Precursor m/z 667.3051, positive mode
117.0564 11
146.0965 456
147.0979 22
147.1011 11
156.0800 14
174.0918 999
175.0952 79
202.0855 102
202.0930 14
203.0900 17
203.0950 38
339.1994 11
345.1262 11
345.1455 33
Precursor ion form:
[2M+H]+
What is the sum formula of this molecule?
C20H19N3O2
Major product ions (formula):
202.0855 C12H12NO2+; 174.0918 C11H12NO+; 146.0965 C10H12N+
Assigned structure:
c12ccccc1CCCC(=O)N2CC(=O)Nc1cc(C#N)ccc1C
Instrument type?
Bruker timsTOF Pro 2
Collision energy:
60 eV
CCS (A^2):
255.2
